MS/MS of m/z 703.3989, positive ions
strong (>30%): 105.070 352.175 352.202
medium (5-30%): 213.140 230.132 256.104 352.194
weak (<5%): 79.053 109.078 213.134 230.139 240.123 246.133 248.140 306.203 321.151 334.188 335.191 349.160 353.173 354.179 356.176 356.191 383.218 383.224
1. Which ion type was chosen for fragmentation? [2M+H]+
2. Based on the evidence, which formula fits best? C21H25N3O2
3. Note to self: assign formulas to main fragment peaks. 352.202 C21H26N3O2+, 248.140 C13H18N3O2+, 213.140 C14H17N2+, 105.070 C8H9+
4. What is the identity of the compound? N-[(2-methylphenyl)methyl]-7-oxo-N-[(pyridin-2-yl)methyl]azepane-2-carboxamide
5. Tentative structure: c1(C)ccccc1CN(Cc1ccccn1)C(=O)C1CCCCC(=O)N1
6. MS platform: Bruker timsTOF Pro 2
7. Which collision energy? 20/40/60 eV combined
8. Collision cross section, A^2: 269.3
